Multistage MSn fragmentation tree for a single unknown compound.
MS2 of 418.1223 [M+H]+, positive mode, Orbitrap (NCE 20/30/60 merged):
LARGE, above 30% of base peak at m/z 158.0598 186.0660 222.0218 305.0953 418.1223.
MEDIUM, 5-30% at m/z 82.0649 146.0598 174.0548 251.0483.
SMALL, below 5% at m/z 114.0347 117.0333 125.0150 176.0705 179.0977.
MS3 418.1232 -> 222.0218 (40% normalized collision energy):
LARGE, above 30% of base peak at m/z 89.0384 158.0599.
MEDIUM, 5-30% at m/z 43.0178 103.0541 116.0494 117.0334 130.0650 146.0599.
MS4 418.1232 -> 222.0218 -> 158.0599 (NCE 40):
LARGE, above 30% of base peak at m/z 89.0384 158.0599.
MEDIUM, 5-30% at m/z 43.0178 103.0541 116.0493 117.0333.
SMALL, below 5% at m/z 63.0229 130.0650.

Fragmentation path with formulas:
C20H21FN3O4S+ -(C10H13FN2O)-> C10H8NO3S+ -(O2S)-> C10H8NO+
- Which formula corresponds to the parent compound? C20H20FN3O4S
- SMILES: Cc1nc(-c2ccc(S(=O)(=O)N3CCC(COc4ccc(F)cn4)C3)cc2)co1
